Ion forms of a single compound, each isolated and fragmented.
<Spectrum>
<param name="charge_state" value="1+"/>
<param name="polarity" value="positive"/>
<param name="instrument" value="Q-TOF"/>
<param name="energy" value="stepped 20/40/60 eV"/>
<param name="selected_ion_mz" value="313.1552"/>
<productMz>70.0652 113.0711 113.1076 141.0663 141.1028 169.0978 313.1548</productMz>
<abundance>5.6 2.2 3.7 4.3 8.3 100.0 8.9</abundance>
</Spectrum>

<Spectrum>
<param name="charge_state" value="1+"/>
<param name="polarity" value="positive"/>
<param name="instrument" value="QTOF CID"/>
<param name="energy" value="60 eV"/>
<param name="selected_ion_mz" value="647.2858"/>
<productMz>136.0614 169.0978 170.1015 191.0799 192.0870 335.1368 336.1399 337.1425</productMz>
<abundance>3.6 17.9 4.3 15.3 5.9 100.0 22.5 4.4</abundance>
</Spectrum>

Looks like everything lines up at 312.1479 from 313.1552 as [M+H]+; 312.1483 from 647.2858 as [2M+Na]+ neutral.
Formula	C18H20N2O3
Fragments	from the [2M+Na]+ precursor, 335.1368 C18H20N2NaO3+, 191.0799 C8H12N2NaO2+, 169.0978 C8H13N2O2+
Smiles	CCN1CCN(CCOc2ccc3ccccc3c2)C(=O)C1=O
Name	1-ethyl-4-[2-(naphthalen-2-yloxy)ethyl]piperazine-2,3-dione
